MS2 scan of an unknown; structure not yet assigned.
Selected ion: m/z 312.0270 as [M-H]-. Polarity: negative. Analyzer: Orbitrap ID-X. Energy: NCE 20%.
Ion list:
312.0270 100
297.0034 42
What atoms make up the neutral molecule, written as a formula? C15H11N3OS2
Proposed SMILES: COc1ccc2nc(Nc3nc4ccccc4s3)sc2c1
